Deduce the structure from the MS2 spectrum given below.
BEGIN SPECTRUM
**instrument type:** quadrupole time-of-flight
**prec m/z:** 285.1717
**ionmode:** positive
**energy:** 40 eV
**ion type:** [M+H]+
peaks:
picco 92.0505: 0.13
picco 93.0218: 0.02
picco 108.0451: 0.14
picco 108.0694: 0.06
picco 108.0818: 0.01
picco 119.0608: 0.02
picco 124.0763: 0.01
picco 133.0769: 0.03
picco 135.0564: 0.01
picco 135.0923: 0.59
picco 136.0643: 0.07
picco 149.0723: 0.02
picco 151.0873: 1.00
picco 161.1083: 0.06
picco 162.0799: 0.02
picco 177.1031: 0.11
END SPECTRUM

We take [M+H]+, so the intact neutral weighs 285.1717 - 1.0073 = 284.1644 Da.
How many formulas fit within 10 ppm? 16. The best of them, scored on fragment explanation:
C13H21FN4O2 -1.5 ppm, 100%
C16H20N4O +2.5 ppm, 100%
C14H25N2O2P -3.3 ppm, 100%
C13H24N4OS -9.4 ppm, 100%
Coverage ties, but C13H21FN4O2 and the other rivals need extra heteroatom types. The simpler C16H20N4O is right (+2.5 ppm; RDBE 9).
Breaking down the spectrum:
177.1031 C10H13N2O+, loss of C6H8N2
151.0873 C8H11N2O+, loss of C8H10N2
136.0643 C7H8N2O+, loss of C9H13N2
135.0923 C8H11N2+, loss of C8H10N2O
108.0694 C6H8N2+, loss of C10H13N2O
108.0451 C6H6NO+, loss of C10H15N3
92.0505 C6H6N+, loss of C10H15N3O
Bond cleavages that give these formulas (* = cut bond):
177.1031 *CCN(CC*)c1cc(OC)ccn1
108.0694 *N(*)c1cccc(C)n1
108.0451 *c1cc(OC)ccn1
92.0505 *c1cccc(C)n1
The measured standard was 1-(4-methoxypyridin-2-yl)-4-(6-methylpyridin-2-yl)piperazine (C16H20N4O), SMILES c1ccc(N2CCN(c3cc(OC)ccn3)CC2)nc1C.
